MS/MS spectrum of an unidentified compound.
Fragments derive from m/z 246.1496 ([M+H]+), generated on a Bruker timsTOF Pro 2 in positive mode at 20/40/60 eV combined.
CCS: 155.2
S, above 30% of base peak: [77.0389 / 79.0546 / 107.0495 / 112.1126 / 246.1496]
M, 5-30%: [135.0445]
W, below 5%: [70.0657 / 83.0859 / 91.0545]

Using [M+H]+, the arithmetic 246.1496 - 1.0073 gives 245.1423 Da for M.
We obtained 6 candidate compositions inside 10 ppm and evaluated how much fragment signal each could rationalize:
C8H19N7S +0.2 ppm, 67%
C15H19NO2 +3.0 ppm, 100%
C10H20ClN5 +6.5 ppm, 42%
C8H16FN7O +9.3 ppm, 94%
Consensus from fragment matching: C15H19NO2 (+3.0 ppm error, RDBE 7).
Main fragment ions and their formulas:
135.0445 C8H7O2+, loss of C7H13N
112.1126 C7H14N+, loss of C8H6O2
107.0495 C7H7O+, loss of C8H13NO
79.0546 C6H7+, loss of C9H13NO2
77.0389 C6H5+, loss of C9H15NO2; phenyl
For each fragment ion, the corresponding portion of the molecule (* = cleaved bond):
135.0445 *C(=O)Cc1ccccc1O
112.1126 *N1CCC(C=C)CC1
107.0495 *Cc1ccccc1O
77.0389 *c1ccccc1*
Match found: C15H19NO2 / C=CC1CCN(C(=O)Cc2ccccc2O)CC1
